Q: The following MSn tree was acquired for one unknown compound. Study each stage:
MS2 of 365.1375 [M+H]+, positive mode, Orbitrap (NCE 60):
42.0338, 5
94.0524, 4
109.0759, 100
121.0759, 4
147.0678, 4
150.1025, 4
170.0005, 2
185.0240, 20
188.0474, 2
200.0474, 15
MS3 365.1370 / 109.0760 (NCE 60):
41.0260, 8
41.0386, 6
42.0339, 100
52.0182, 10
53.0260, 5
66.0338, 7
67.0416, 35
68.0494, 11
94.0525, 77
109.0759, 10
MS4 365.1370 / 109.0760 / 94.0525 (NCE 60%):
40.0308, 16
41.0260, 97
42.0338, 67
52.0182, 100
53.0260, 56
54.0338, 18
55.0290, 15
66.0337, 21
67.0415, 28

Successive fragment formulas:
C17H22ClN4O3+, minus C11H13ClN2O3 gives C6H9N2+, minus CH3 gives C5H6N2+
1. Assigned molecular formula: C17H21ClN4O3
2. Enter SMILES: COc1cc(OC)c(NC(=O)CN2CCc3c(ncn3C)C2)cc1Cl
